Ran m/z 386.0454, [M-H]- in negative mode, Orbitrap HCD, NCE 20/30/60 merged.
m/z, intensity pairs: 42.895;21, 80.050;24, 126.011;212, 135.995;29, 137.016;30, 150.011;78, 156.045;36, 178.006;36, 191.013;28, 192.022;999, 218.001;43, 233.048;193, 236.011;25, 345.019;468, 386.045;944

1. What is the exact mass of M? 387.0541
2. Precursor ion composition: C19H14Cl2N3O2-
3. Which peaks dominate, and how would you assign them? 233.048 C12H10ClN2O-, 178.006 C9H5ClNO-, 150.011 C8H5ClN-, 126.011 C6H5ClN-
4. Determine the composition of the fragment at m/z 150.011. C8H5ClN-
5. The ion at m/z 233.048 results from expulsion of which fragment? C7H4ClNO
6. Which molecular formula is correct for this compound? C19H15Cl2N3O2
7. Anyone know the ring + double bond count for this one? 13
8. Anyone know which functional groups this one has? amide; aniline nitrogen; benzene ring; aryl chloride
9. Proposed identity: CCMI
10. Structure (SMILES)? Cc1cc(C(=CNc2ccc(Cl)cc2)C(=O)Nc2ccc(Cl)cc2)on1
